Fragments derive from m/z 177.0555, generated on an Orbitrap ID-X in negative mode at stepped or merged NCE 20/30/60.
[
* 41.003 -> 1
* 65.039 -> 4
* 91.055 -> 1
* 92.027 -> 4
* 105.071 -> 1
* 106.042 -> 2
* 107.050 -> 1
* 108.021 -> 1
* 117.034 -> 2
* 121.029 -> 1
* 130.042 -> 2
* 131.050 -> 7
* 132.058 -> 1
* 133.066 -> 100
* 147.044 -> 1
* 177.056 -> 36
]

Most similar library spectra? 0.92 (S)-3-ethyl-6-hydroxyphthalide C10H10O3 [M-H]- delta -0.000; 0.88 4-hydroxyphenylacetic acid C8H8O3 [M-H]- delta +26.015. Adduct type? [M-H]-. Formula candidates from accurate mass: C8H12F2S (0.0 ppm), C10H10O3 (-1.2 ppm), C5H11ClN4O (+3.6 ppm). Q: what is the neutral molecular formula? C10H10O3. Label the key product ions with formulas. 133.066 C9H9O-; 131.050 C9H7O-; 92.027 C6H4O-; 65.039 C5H5-. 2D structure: O=C(O)C1CC1c1cccc(O)c1.
